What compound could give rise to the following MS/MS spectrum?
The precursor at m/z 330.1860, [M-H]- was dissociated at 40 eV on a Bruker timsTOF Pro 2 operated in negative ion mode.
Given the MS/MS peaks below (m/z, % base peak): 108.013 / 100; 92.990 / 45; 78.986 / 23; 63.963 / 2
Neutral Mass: 331.1930
Fragments: 108.013 C2H6NO2S-, 92.990 CH3NO2S-, 78.986 CH3O2S-
Formula: C15H29N3O3S
Rdbe: 3
Groups: amide, tertiary amine, sulfonamide, piperidine
Smiles: N1(C2(CNC(=O)CS(=O)(=O)NC)CCCCC2)CCCCC1
